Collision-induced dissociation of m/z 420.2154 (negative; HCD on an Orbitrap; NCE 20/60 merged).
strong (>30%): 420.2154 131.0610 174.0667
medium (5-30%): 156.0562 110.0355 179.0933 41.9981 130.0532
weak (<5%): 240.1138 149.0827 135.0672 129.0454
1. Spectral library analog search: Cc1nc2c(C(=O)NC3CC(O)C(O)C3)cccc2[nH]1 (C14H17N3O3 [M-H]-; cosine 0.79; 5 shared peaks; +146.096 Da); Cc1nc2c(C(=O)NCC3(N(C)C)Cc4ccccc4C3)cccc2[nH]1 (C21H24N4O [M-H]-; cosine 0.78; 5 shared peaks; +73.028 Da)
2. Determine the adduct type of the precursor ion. [M-H]-
3. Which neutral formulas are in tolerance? C22H27N7O2 (+0.1 ppm), C18H35N3O6S (-4.7 ppm), C18H35ClF3NO4 (+4.8 ppm); 45 CHNOPSFCl formulas within 5 ppm
4. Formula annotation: C22H27N7O2
5. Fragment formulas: 174.0667 C9H8N3O-, 156.0562 C9H6N3-, 131.0610 C8H7N2-
6. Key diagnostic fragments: 41.9981 = cyanate
7. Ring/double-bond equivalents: 13
8. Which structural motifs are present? amide, benzene ring, piperidine, morpholine, imidazole, pyrimidine
9. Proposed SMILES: Cc1nc2c(C(=O)NC3CCCN(c4cc(N5CCOCC5)ncn4)C3)cccc2[nH]1
